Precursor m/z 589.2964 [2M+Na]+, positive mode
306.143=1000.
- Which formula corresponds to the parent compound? C13H21N3O4
- Instrument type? Bruker timsTOF Pro 2
- Energy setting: 60 eV
- Collision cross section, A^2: 235.2
